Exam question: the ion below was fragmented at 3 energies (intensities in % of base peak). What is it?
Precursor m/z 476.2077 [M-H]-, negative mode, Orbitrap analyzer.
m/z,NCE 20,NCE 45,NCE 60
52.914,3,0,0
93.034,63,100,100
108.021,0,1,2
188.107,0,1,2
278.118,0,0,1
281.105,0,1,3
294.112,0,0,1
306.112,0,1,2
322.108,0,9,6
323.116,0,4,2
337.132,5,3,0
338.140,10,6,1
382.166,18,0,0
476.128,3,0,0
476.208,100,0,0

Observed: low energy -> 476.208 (C28H30NO6-) base peak; high energy -> 93.034 (C6H5O-) base peak.
{"fragments": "382.166 C22H24NO5-; 338.140 C20H20NO4-; 93.034 C6H5O-", "formula": "C28H31NO6", "smiles": "COc1ccc(C2C(C(=O)OCCOc3ccccc3)=C(C)NC3=C2C(=O)CC(C)(C)C3)cc1O"}
